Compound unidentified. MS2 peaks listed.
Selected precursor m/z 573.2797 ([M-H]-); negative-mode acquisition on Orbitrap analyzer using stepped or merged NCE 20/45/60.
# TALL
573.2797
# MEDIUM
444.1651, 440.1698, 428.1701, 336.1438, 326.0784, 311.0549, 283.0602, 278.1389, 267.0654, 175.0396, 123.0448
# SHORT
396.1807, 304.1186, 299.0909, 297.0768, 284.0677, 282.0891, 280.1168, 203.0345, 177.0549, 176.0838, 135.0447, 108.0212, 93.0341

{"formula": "C30H42N2O9", "smiles": "CCc1c(O)cc(O)c(C(=O)c2ccc(OCCN3CCOCC3)c(OC)c2)c1CC(=O)N(CCOC)CCOC"}
